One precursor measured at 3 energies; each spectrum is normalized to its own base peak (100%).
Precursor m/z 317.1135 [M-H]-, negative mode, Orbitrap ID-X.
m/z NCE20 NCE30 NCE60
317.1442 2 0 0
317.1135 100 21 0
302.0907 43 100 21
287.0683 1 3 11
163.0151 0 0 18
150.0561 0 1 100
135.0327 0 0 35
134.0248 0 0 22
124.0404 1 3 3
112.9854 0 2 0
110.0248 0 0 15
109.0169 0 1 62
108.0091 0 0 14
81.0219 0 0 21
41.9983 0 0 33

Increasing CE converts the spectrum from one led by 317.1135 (C16H17N2O5-) to one led by 150.0561 (C8H8NO2-).
formula: C16H18N2O5
smiles: COc1ccc(CNC(=O)c2cc(=O)c(OC)c[nH]2)cc1OC
